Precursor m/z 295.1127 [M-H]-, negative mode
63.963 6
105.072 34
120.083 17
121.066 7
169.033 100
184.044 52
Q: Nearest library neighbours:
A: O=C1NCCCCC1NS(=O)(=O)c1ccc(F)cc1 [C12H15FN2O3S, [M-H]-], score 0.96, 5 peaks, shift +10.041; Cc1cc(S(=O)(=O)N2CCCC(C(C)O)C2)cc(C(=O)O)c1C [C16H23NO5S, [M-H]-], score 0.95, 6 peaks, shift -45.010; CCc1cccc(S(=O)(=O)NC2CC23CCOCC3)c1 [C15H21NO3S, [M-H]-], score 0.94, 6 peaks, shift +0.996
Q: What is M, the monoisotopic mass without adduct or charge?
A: 296.1195
Q: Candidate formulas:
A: C14H20N2O3S (+1.7 ppm), C8H21N6O2PS (+5.2 ppm), C16H21ClO3 (+6.9 ppm); 34 CHNOPSFCl formulas within 10 ppm
Q: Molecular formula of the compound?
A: C14H20N2O3S
Q: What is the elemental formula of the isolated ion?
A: C14H19N2O3S-
Q: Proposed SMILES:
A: CCc1ccc(S(=O)(=O)NC2CCCC2C(N)=O)cc1
Q: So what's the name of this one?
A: 2-(4-ethylbenzenesulfonamido)cyclopentane-1-carboxamide
Q: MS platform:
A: Bruker timsTOF Pro 2
Q: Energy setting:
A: 40 eV
Q: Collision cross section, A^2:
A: 171.5
